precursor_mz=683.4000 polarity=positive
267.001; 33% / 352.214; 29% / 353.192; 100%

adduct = [2M+Na]+
formula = C18H26N4O2
precursor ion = C36H52N8NaO4+
instrument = Bruker timsTOF Pro 2
collision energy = 60 eV
ccs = 245.1
